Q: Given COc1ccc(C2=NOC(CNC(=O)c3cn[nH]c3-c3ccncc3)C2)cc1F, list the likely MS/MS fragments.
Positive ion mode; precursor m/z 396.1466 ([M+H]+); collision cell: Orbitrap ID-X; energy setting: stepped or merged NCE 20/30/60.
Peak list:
major (30-100%)	172.051 / 207.093 / 116.049 / 140.051 / 396.146
moderate (5-30%)	225.104 / 229.108 / 89.039
minor (0-5%)	108.044 / 144.044 / 146.071 / 145.063 / 105.045 / 56.049 / 118.065
